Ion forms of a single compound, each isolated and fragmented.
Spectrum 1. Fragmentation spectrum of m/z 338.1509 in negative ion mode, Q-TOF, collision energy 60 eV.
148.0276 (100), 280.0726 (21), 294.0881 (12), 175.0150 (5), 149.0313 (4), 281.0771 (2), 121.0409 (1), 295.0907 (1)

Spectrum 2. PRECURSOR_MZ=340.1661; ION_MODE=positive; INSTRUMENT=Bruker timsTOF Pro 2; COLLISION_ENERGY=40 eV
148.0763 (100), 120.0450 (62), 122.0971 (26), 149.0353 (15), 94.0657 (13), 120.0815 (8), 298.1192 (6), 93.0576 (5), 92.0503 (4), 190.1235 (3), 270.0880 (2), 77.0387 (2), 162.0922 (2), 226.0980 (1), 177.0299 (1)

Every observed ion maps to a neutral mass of 339.1582 from 338.1509 as [M-H]-; 339.1588 from 340.1661 as [M+H]+.
formula: C19H21N3O3
fragments: from the [M-H]- precursor, 294.0881 C16H12N3O3-; 280.0726 C15H10N3O3-; 175.0150 C8H3N2O3-; 148.0276 C7H4N2O2-
smiles: CCN(c1ccc(C(=O)Nc2ccc3oc(=O)[nH]c3c2)cc1)C(C)C
